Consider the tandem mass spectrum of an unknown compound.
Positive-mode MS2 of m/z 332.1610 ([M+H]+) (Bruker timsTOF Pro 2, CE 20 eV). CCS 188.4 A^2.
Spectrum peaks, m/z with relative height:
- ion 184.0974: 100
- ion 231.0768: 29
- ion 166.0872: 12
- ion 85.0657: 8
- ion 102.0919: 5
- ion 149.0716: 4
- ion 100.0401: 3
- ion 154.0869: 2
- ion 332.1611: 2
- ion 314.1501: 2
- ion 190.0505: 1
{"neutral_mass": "331.1532", "precursor_ion": "C17H22N3O4+", "fragments": "231.0768 C12H11N2O3+, 184.0974 C9H14NO3+, 166.0872 C9H12NO2+, 149.0716 C8H9N2O+, 102.0919 C5H12NO+, 85.0657 C5H9O+", "formula": "C17H21N3O4", "rdbe": "9", "groups": "amide, benzene ring", "smiles": "Cc1nc2cc(NC(=O)CCC(=O)NCC3CCCO3)ccc2o1"}
